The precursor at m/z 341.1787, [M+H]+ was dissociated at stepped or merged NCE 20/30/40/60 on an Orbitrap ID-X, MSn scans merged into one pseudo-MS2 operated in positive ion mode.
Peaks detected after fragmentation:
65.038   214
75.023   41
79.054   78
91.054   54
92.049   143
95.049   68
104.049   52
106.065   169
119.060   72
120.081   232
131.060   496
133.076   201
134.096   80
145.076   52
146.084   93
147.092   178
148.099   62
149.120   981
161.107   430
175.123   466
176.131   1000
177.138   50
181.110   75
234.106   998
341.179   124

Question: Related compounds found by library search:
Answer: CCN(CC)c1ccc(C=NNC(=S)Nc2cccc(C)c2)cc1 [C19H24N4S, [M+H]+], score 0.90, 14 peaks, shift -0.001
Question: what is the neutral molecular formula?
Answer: C19H24N4S
Question: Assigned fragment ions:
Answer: 234.106 C12H16N3S+; 176.131 C11H16N2+; 149.120 C10H15N+
Question: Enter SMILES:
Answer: CCN(CC)c1ccc(C=NNC(=S)NCc2ccccc2)cc1
